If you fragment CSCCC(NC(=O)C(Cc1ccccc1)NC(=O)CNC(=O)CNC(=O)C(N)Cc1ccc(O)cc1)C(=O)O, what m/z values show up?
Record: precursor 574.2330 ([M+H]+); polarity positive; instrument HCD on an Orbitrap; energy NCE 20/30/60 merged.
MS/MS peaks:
[120.081,100.0], [136.075,66.9], [278.114,44.5], [177.102,24.7], [221.092,24.4], [397.187,24.2], [150.058,18.1], [297.127,14.8], [91.054,11.1], [148.076,10.5], [205.097,8.8], [119.049,7.4], [193.097,7.1], [425.181,6.3], [262.118,5.8], [234.124,5.0]
